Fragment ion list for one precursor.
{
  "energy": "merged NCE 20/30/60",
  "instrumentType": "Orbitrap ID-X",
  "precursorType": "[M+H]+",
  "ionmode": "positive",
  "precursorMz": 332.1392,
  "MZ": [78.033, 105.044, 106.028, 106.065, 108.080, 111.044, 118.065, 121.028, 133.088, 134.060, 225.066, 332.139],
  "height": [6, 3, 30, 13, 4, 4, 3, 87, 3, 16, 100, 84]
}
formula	C20H17N3O2
smiles	CN(C(=O)c1ccc(NC(=O)c2ccncc2)cc1)c1ccccc1
